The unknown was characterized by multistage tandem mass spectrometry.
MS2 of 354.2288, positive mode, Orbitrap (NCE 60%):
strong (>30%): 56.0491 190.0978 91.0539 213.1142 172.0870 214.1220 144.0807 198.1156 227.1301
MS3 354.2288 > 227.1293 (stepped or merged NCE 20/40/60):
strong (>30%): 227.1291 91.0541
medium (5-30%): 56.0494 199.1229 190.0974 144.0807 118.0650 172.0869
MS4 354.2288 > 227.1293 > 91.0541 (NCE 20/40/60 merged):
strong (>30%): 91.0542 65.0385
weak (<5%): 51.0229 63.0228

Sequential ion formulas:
C20H28N5O+ -(C7H13NO)-> C13H15N4+ -(C6H8N4)-> C7H7+
Q: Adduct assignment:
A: [M+H]+
Q: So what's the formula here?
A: C20H27N5O
Q: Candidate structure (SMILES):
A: O=C(CN1CCn2c(Cc3ccccc3)nnc2C1)N1CCCCC1C
